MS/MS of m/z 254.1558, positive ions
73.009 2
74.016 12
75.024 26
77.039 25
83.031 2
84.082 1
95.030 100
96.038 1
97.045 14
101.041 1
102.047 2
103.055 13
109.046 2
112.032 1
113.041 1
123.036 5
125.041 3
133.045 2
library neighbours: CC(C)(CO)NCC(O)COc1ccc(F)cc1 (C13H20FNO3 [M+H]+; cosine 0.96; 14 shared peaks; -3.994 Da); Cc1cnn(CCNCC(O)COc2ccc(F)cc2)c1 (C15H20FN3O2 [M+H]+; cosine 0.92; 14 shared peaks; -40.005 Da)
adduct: [M+H]+
formula: C14H20FNO2
fragments: 97.045 C6H6F+; 95.030 C6H4F+
smiles: C(Oc1ccc(F)cc1)C(O)CNC1CCCC1
instrument: Bruker timsTOF Pro 2
collision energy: 60 eV
ccs: 160.9
